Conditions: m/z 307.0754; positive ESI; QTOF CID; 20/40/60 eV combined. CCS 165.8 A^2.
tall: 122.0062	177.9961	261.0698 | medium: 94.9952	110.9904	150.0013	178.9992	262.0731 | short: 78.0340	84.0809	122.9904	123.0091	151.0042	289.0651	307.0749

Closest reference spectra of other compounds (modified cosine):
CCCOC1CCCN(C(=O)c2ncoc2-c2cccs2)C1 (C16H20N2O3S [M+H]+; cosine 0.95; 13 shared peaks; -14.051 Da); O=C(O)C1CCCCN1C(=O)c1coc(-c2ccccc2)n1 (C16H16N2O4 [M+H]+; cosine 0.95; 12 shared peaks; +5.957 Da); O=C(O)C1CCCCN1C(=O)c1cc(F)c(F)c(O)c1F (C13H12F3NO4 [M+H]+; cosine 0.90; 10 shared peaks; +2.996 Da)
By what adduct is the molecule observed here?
[M+H]+
Molecular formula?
C14H14N2O4S
Which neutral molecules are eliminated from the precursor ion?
CH2O2 (formic acid (or H2O + CO)) to 261.0698
Structure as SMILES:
O=C(NC1(C(=O)O)CCCC1)c1ncoc1-c1cccs1
